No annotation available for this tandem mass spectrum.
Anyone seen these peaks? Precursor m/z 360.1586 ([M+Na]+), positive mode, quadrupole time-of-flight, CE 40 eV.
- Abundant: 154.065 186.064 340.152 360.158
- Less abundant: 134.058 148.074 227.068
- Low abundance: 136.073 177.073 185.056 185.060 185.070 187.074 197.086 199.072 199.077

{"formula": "C18H24FNO4", "smiles": "CC1(C)Cc2cccc(OCC(=O)N3CCCC(F)(CO)C3)c2O1"}
